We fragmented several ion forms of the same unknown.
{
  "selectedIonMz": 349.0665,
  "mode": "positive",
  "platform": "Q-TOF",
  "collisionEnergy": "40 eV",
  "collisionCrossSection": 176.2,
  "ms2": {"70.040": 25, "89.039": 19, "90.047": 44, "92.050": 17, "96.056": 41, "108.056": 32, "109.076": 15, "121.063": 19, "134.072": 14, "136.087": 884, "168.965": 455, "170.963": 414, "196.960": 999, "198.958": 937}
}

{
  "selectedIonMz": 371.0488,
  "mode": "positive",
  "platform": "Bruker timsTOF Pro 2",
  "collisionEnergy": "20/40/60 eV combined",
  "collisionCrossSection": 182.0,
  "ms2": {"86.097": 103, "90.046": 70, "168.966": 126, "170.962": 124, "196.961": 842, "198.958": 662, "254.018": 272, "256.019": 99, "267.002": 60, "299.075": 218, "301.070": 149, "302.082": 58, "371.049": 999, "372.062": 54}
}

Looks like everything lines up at 348.0592 from 349.0665 as [M+H]+; 348.0596 from 371.0488 as [M+Na]+ neutral.
1. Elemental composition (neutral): C15H17BrN4O
2. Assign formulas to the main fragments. from the [M+Na]+ precursor, 196.961 C8H6BrO+, 168.966 C7H6Br+, 90.046 C7H6+
3. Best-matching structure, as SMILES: Cc1c(Br)cccc1C(=O)NCCc1nncn1C1CC1
